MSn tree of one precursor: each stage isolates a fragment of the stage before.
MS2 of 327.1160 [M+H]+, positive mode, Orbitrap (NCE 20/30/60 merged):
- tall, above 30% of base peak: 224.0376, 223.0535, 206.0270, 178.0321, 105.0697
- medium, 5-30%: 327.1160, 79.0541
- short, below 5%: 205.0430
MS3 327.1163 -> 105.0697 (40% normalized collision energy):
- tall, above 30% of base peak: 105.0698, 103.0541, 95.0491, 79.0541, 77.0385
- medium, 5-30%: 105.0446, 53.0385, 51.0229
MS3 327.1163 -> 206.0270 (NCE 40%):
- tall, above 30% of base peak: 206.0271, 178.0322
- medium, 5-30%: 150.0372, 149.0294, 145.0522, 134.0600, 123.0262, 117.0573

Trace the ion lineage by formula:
C18H19N2O2S+ -(C10H10N2O2S)-> C8H9+
C18H19N2O2S+ -(C8H11N)-> C10H8NO2S+
Q: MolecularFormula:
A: C18H18N2O2S
Q: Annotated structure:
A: Cc1sc2ccn(C)c(=O)c2c1C(=O)NC(C)c1ccccc1
Q: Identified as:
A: 2,5-DIMETHYL-4-OXO-N-(1-PHENYLETHYL)-4H,5H-THIENO[3,2-C]PYRIDINE-3-CARBOXAMIDE
